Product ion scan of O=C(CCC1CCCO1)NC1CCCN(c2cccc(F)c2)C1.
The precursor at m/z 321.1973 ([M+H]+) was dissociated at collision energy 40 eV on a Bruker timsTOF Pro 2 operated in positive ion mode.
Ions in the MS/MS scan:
81.0709/0.04 85.0296/0.10 109.0657/0.02 122.0410/0.04 124.0566/0.03 127.0762/0.13 136.0565/0.03 150.0719/0.12 176.0880/0.09 178.1033/1.00 210.1504/0.03
CCS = 176.7
